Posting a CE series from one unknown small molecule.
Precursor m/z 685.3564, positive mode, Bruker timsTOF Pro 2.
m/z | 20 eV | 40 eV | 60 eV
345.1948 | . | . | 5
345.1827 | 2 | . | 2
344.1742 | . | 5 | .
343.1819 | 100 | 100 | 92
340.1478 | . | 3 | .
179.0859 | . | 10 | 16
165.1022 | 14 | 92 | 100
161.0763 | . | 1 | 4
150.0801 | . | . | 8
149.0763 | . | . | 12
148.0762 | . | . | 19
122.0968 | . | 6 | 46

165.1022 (C9H13N2O+) becomes the base peak at high energy, while 343.1819 (C20H24FN2O2+) holds that role at low energy.
Adduct	[2M+H]+
Fragments	343.1819 C20H24FN2O2+; 165.1022 C9H13N2O+; 149.0763 C10H10F+; 148.0762 C9H10NO+; 122.0968 C8H12N+
Formula	C20H23FN2O2
Name	3-(dimethylamino)-N-[4-(3-fluorophenyl)oxan-4-yl]benzamide
Smiles	c1ccc(C(=O)NC2(c3cccc(F)c3)CCOCC2)cc1N(C)C
